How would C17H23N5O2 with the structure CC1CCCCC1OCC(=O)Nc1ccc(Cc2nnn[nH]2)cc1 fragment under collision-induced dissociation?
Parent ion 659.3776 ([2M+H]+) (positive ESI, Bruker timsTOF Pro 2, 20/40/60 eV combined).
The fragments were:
#Ion m/z	rel_int
234.100	100
164.071	80
330.193	69
234.092	21
106.065	14
235.099	12
97.103	10
165.080	2
235.111	2
CCS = 273.7
